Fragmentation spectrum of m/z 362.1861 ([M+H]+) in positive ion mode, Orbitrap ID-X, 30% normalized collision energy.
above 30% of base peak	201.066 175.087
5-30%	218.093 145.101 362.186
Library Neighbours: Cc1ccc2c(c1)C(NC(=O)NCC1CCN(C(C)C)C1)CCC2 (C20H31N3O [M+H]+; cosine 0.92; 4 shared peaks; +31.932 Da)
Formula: C22H23N3O2
Fragments: 218.093 C11H12N3O2+; 201.066 C11H9N2O2+; 175.087 C10H11N2O+; 145.101 C11H13+
Smiles: c12ccccc1C(C)(NC(=O)Nc1ccc3ccc(=O)n(C)c3c1)CCC2
